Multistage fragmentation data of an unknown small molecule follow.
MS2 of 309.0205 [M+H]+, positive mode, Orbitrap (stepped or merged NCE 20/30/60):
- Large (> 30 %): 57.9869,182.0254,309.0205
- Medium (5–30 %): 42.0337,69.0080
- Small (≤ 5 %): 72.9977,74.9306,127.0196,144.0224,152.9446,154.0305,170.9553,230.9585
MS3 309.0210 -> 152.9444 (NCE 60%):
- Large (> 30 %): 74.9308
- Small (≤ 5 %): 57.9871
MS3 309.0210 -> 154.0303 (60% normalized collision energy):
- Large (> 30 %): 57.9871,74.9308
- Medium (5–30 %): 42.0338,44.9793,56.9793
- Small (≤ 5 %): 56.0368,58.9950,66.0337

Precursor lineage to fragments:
C12H10ClN4O2S+ -(C7H4ClO2)-> C5H6N4S+
Formula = C12H9ClN4O2S
Smiles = Cc1nnc2sc(COc3ccccc3Cl)nn2c1=O
Name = 7-[(2-chlorophenoxy)methyl]-3-methyl-4H-[1,3,4]thiadiazolo[2,3-c][1,2,4]triazin-4-one
